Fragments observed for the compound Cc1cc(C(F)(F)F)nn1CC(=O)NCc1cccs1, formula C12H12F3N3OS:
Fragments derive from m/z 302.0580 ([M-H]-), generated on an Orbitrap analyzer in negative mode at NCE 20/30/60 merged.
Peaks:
```
[302.0572,100] C12H11F3N3OS-
[143.0421,85] C6H5F2N2-
[163.0480,74] C6H6F3N2-
[149.0326,44] C5H4F3N2-
[68.9955,34] CF3-
[82.9957,18] C4H3S-
[123.0363,17] C6H4FN2-
[138.0012,13] C6H4NOS-
```
